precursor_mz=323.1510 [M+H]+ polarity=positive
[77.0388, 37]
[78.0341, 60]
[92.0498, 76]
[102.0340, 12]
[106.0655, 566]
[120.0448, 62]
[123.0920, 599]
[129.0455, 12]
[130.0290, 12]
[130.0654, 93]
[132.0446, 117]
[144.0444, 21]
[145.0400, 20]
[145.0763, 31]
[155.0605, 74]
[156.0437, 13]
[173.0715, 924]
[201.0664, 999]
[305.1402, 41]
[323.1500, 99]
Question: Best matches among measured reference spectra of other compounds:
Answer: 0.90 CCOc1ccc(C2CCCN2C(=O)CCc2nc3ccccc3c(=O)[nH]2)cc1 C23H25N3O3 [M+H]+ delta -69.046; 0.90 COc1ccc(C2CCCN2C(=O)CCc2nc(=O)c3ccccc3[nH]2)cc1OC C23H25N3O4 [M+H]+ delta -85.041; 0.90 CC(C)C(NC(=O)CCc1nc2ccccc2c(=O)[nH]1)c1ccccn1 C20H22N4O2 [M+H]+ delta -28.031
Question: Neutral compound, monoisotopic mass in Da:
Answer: 322.1430
Question: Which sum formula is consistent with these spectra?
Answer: C18H18N4O2
Question: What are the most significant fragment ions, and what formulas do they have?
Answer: 201.0664 C11H9N2O2+; 173.0715 C10H9N2O+; 155.0605 C10H7N2+; 132.0446 C8H6NO+; 123.0920 C7H11N2+; 120.0448 C7H6NO+; 106.0655 C7H8N+; 92.0498 C6H6N+
Question: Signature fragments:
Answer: 77.0388 = phenyl
Question: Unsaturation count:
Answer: 12
Question: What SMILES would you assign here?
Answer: CC(NC(=O)CCc1nc2ccccc2c(=O)[nH]1)c1ccccn1
Question: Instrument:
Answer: Bruker timsTOF Pro 2
Question: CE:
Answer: stepped 20/40/60 eV
Question: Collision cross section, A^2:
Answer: 174.4
